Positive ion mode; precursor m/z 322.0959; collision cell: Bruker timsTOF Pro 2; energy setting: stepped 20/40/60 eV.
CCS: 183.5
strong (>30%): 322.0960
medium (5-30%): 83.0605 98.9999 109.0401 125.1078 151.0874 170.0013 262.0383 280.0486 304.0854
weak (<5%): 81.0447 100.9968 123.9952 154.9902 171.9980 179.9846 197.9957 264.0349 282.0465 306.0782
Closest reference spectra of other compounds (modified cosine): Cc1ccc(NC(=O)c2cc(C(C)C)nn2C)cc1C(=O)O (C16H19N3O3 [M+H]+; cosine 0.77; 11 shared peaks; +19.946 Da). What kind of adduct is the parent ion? [M+H]+. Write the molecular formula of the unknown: C15H16ClN3O3. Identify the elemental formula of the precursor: C15H17ClN3O3+. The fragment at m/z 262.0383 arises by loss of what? C3H8O. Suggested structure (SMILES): CC(C)c1cc(C(=O)Nc2cc(Cl)cc(C(=O)O)c2)n(C)n1.
